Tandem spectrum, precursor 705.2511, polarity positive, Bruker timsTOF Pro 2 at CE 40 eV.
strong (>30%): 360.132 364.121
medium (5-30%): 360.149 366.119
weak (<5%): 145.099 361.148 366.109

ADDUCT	[2M+Na]+
NEUTRAL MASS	341.1297
FORMULA	C16H23NO5S
NAME	ethyl 1-(2-methoxy-4-methylbenzenesulfonyl)piperidine-4-carboxylate
SMILES	CCOC(=O)C1CCN(S(=O)(=O)c2ccc(C)cc2OC)CC1
